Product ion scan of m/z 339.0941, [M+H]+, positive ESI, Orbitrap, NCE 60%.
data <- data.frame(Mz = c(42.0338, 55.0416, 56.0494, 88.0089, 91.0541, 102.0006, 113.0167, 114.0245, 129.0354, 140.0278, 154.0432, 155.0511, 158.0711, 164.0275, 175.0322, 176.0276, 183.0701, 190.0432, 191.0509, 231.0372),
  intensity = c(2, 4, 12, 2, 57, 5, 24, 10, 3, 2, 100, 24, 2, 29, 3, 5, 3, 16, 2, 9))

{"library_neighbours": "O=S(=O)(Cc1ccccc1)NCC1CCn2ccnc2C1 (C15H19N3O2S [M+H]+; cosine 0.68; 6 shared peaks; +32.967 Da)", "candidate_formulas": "C12H20FN2O4PS (+0.8 ppm), C14H18N4O2S2 (-0.9 ppm), C8H17F3N4O5S (-1.0 ppm), C16H16ClF5 (+2.2 ppm), C18H17ClF2O2 (-5.0 ppm); 53 CHNOPSFCl formulas within 5 ppm", "formula": "C14H18N4O2S2", "precursor_ion": "C14H19N4O2S2+", "diagnostic_ions": "91.0541 = benzyl/tropylium", "smiles": "Cc1nsc(N(C)C2CN(S(=O)(=O)Cc3ccccc3)C2)n1"}
